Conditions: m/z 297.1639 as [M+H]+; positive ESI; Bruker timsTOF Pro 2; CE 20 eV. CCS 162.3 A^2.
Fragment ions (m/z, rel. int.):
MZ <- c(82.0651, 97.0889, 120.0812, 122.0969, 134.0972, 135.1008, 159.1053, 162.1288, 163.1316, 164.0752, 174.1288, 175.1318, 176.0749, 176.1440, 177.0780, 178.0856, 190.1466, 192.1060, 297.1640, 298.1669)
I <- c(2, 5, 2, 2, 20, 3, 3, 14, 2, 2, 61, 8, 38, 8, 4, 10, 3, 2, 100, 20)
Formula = C15H24N2O2S
Smiles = CCC1CN(C)c2ccccc2CN1CCS(C)(=O)=O
